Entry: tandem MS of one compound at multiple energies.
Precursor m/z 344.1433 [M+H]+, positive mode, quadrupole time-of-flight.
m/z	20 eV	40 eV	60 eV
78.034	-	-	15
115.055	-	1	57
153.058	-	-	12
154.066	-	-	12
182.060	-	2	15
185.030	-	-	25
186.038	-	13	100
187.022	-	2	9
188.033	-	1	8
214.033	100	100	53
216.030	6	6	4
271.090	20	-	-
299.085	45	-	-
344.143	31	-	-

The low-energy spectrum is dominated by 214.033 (C12H8NOS+), the high-energy spectrum by 186.038 (C11H8NS+).
1. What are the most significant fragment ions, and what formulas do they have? 299.085 C16H15N2O2S+, 271.090 C15H15N2OS+, 214.033 C12H8NOS+, 186.038 C11H8NS+, 185.030 C11H7NS+, 78.034 C5H4N+
2. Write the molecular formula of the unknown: C18H21N3O2S
3. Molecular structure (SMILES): CCNC(=O)CN(CC)C(=O)c1cccnc1Sc1ccccc1
4. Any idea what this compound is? N-ethyl-2-{N-ethyl-1-[2-(phenylsulfanyl)pyridin-3-yl]formamido}acetamide
